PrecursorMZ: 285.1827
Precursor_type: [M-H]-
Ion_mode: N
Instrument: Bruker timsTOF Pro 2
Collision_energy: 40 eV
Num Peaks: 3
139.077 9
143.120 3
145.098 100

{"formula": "C14H26N2O4", "fragments": "145.098 C6H13N2O2-, 139.077 C8H11O2-", "rdbe": "3", "smiles": "C(CC1CCC(C)O1)C(=O)N(CCN(C)C)CC(=O)O"}
